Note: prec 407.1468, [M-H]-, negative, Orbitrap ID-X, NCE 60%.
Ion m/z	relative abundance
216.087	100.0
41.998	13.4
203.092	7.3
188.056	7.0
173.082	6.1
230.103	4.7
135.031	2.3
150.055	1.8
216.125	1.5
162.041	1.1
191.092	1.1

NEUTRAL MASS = 408.1546
FORMULA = C20H20N6O4
FRAGMENTS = 41.998 CNO-
CLASS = Benzenoids > Benzene and substituted derivatives > Benzoic acids and derivatives
GROUPS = ester, amide, methoxy, benzene ring, pyrrolidine, pyrimidine
SMILES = COC(=O)c1ccc(NC(=O)Cn2cnc3nc(N4CCCC4)ncc3c2=O)cc1
